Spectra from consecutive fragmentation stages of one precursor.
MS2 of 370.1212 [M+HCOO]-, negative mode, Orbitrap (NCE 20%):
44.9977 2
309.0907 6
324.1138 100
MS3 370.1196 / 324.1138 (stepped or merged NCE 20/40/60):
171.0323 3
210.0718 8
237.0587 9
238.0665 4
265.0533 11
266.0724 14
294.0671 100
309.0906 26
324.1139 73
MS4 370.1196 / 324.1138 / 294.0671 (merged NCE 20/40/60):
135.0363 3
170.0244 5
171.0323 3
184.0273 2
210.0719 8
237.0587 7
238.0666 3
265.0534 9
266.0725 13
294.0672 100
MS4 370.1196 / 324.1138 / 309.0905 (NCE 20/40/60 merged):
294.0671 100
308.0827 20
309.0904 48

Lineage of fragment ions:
C19H17FN3O4-, minus CH2O2 gives C18H15FN3O2-, minus C2H6 gives C16H9FN3O2-
C19H17FN3O4-, minus CH2O2 gives C18H15FN3O2-, minus CH3 gives C17H12FN3O2-
Q: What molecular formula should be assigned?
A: C18H16FN3O2
Q: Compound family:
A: Benzenoids > Phenol ethers > Anisoles
Q: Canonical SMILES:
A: COc1cc2c(cc1OC)-c1[nH]nc(Nc3cccc(F)c3)c1C2
